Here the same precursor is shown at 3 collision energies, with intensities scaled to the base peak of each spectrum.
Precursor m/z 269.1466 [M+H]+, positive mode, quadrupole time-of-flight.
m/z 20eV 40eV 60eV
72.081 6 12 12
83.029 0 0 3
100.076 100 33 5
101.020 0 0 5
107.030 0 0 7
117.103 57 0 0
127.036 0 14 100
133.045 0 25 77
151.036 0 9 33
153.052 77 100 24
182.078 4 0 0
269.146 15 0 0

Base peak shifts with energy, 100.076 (C5H10NO+) first, then 127.036 (C7H5F2+) at the top of the ramp.
Fragments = 153.052 C9H7F2+, 151.036 C9H5F2+, 127.036 C7H5F2+, 117.103 C5H13N2O+, 100.076 C5H10NO+, 72.081 C4H10N+
Formula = C14H18F2N2O
Smiles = C1Cc2c(F)cc(F)cc2C1NCC(C)(C)C(N)=O
